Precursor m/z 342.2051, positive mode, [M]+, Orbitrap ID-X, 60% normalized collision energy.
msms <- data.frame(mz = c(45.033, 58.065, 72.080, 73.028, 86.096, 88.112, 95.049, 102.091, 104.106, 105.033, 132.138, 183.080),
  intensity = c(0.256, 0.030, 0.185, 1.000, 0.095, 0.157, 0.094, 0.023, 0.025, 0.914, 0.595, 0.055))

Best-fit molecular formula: C21H28NO3+
functional_groups: ester; alcohol; quaternary ammonium; benzene ring
Structure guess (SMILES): CC[N+](C)(CC)CCOC(=O)C(O)(c1ccccc1)c1ccccc1
Known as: Methylbenactyzium
